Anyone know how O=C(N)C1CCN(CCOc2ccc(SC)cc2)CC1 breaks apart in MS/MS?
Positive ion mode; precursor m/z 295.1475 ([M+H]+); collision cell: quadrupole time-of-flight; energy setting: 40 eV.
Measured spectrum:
82.0656 → 46
83.0732 → 29
84.0811 → 23
96.0812 → 100
110.0968 → 68
111.1043 → 48
138.0919 → 88
278.1213 → 54
